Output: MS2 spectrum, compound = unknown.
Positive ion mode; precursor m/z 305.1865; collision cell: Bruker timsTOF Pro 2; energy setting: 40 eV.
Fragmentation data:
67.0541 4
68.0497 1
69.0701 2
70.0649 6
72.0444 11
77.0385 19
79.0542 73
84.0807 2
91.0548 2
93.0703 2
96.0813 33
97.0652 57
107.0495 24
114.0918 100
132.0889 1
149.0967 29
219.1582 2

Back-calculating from [M+H]+, 305.1865 - 1.0073 yields a neutral mass of 304.1792 Da.
Elemental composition C17H24N2O3 (+1.7 ppm, RDBE 7), picked from 15 formulas within 10 ppm.
The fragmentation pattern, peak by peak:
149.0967 C10H13O+, loss of C7H12N2O2
114.0918 C6H12NO+, loss of C11H13NO2
107.0495 C7H7O+, loss of C10H18N2O2
97.0652 C6H9O+, loss of C11H16N2O2
96.0813 C6H10N+, loss of C11H15NO3
79.0542 C6H7+, loss of C11H18N2O3
77.0385 C6H5+, loss of C11H20N2O3; phenyl
72.0444 C3H6NO+, loss of C14H19NO2
70.0649 C4H8N+, loss of C13H17NO3
The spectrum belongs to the C17H24N2O3 compound CCCOc1cccc(CNC(=O)NC2CC3CCC2O3)c1.
